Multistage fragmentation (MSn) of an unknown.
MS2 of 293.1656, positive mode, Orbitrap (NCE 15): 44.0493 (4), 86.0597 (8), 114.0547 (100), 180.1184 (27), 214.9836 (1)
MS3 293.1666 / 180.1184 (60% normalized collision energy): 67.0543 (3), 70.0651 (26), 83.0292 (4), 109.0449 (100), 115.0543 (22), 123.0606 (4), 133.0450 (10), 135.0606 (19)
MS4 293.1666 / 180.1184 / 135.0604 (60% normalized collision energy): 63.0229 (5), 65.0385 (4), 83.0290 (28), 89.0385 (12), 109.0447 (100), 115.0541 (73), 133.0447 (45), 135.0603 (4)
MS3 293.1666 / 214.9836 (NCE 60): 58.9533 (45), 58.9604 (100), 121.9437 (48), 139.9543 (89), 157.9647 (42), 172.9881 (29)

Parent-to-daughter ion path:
C16H22FN2O2+, minus C5H7NO2 gives C11H15FN+, minus C2H7N gives C9H8F+
Question: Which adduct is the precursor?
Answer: [M+H]+
Question: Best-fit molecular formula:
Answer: C16H21FN2O2
Question: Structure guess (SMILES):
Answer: CC(=O)N(C)CC(=O)N1CCCC1Cc1cccc(F)c1
